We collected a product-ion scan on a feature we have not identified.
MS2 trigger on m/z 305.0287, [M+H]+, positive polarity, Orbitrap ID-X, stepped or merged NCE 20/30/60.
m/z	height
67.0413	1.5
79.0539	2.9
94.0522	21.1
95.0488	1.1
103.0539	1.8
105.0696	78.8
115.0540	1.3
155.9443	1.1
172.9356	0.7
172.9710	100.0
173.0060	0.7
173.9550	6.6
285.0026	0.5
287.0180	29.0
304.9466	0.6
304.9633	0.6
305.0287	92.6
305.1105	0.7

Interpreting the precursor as [M+H]+ gives M = 305.0287 - 1.0073, i.e. 304.0214 Da.
Elemental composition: C14H13BrN2O, +1.0 ppm, RDBE 9.
Main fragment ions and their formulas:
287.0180 C14H12BrN2+, loss of water (H2O)
172.9710 C5H6BrN2+, loss of C9H8O
105.0696 C8H9+, loss of C6H5BrN2O
94.0522 C5H6N2+, loss of C9H8BrO
Structure: Cc1ccccc1CC(=O)Nc1ccc(Br)cn1 (C14H13BrN2O).
